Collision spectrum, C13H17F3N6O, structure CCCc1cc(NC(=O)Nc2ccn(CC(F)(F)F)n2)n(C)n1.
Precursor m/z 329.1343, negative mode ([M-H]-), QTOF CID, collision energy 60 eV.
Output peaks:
Intense, >30%: 123.081, 81.033. Moderate, 5-30%: 96.026, 138.104 [C7H12N3-], 94.041 [C4H4N3-], 136.088 [C7H10N3-]. Faint, <5%: 104.025 [C5H2N3-], 76.019 [C5H2N-].
CCS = 183.2
